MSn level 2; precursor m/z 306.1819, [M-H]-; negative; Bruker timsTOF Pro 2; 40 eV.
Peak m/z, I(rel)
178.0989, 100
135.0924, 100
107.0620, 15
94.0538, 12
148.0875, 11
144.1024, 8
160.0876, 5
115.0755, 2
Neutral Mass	307.1896
Formula	C16H25N3O3
Precursor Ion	C16H24N3O3-
Fragments	178.0989 C9H12N3O-; 160.0876 C9H10N3-; 148.0875 C8H10N3-; 144.1024 C7H14NO2-; 135.0924 C8H11N2-; 107.0620 C6H7N2-; 94.0538 C5H6N2-
Smiles	CCC(CC)(CNC(=O)C1CCc2cnc(C)n2C1)C(=O)O
Name	2-ethyl-2-[({3-methyl-5H,6H,7H,8H-imidazo[1,5-a]pyridin-6-yl}formamido)methyl]butanoic acid
